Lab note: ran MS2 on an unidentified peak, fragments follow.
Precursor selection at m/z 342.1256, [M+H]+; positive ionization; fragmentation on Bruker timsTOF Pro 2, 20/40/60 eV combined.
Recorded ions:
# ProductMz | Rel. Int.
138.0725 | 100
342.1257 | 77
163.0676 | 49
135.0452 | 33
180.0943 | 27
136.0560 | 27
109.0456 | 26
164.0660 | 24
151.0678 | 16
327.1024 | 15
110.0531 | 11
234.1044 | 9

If [M+H]+ is correct, the neutral compound is 342.1256 - 1.0073 = 341.1183 Da.
Taking C18H16FN3O3 from the 64 candidates at 10 ppm (+2.2 ppm error, RDBE 12).
Peak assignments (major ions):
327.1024 C17H14FN3O3+, loss of a methyl radical (CH3)
234.1044 C12H13FN3O+, loss of C6H4O2
180.0943 C9H11FN3+, loss of C9H6O3
138.0725 C8H9FN+, loss of C10H8N2O3
136.0560 C8H7FN+, loss of C10H10N2O3
110.0531 C7H7F+, loss of C11H10N3O3
109.0456 C7H6F+, loss of C11H11N3O3; fluorobenzyl
Our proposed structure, Cc1cc(F)cc(NCc2noc(C3COc4ccccc4O3)n2)c1, matches the formula C18H16FN3O3.
